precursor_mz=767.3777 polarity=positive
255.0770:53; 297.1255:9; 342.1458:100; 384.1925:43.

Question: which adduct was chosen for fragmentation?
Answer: [2M+H]+
Question: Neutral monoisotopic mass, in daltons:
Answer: 383.1845
Question: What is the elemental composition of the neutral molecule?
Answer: C21H25N3O4
Question: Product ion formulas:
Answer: 384.1925 C21H26N3O4+, 342.1458 C18H20N3O4+, 255.0770 C14H11N2O3+
Question: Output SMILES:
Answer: Cc1ccc(NC(=O)c2ccc(OC(C)C)nc2)cc1C(=O)N1CCOCC1
Question: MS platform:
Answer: Bruker timsTOF Pro 2
Question: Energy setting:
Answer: 40 eV
Question: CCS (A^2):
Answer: 279.9
